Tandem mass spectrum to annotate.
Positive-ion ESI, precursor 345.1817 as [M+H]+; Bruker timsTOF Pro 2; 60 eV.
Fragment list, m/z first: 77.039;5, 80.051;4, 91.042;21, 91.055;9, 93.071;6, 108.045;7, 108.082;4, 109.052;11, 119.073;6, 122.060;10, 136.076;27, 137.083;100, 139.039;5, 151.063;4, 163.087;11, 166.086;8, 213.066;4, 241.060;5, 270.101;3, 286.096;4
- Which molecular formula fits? C19H24N2O4
- What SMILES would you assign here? CCCc1cc(C(=O)N(CC)c2ccc(OC)c(OC)c2)cc(=O)[nH]1
- Which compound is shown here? N-(3,4-dimethoxyphenyl)-N-ethyl-2-oxo-6-propyl-1,2-dihydropyridine-4-carboxamide
